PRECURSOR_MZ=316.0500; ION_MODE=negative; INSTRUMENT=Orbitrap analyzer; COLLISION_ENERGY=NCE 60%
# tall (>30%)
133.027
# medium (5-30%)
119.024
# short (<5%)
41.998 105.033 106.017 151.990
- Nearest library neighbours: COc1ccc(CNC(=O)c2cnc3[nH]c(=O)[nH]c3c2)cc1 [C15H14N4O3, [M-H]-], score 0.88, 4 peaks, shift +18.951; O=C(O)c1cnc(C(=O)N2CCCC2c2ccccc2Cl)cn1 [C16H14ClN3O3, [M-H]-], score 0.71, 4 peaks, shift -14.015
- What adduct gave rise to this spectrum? [M-H]-
- Neutral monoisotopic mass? 317.0567
- Candidate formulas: C10H9F2N5O5 (+0.3 ppm), C15H12ClN3O3 (+1.8 ppm), C14H17Cl2NO3 (-4.0 ppm); 31 CHNOPSFCl formulas within 5 ppm
- Formula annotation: C15H12ClN3O3
- In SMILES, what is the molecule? COc1ccc(Cc2nc(-c3ccc(=O)[nH]c3)no2)cc1Cl
- Any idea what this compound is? 5-{5-[(3-CHLORO-4-METHOXYPHENYL)METHYL]-1,2,4-OXADIAZOL-3-YL}-1,2-DIHYDROPYRIDIN-2-ONE
